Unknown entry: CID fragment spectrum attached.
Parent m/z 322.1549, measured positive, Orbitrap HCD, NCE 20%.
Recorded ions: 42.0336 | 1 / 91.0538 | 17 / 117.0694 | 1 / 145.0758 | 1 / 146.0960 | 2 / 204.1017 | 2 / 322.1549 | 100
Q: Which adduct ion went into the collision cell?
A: [M+H]+
Q: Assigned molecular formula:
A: C19H19N3O2
Q: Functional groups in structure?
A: amide, benzene ring, imidazole
Q: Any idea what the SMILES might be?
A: O=C(COCc1ccccc1)N1CC(n2cnc3ccccc32)C1
